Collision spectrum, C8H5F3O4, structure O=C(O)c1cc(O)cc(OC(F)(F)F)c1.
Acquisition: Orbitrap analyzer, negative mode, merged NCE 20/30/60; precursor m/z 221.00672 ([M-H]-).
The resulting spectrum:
m/z (Th) = 221.00599 177.01625 111.02472 91.01845 84.99014 65.00274 63.02348
RA = 55 6 9 100 86 2 35
assignment = [C8H4F3O4-] [C7H4F3O2-] - [C6H3O-] [CF3O-] - [C5H3-]
